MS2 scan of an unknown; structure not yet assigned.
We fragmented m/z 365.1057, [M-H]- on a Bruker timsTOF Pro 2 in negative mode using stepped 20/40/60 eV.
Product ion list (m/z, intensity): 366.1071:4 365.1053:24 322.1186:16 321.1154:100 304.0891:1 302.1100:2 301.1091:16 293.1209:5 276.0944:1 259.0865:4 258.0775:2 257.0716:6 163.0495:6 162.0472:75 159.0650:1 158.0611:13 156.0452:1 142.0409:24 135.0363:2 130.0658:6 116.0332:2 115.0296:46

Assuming [M-H]-, what neutral mass results? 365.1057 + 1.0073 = 366.1130 Da.
Of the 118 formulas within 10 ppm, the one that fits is C19H15FN4O3 (+0.4 ppm, RDBE 14).
Main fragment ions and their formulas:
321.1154 C18H14FN4O-, loss of carbon dioxide (CO2)
301.1091 C18H13N4O-, loss of CHFO2
293.1209 C17H14FN4-, loss of C2O3
162.0472 C8H5FN3-, loss of C11H9NO3
158.0611 C10H8NO-, loss of C9H6FN3O2
142.0409 C8H4N3-, loss of C11H10FNO3
130.0658 C9H8N-, loss of C10H6FN3O3
Verdict: O=C(O)C1Cc2ccccc2CN1C(=O)c1ccc(-n2cncn2)c(F)c1 (formula C19H15FN4O3).
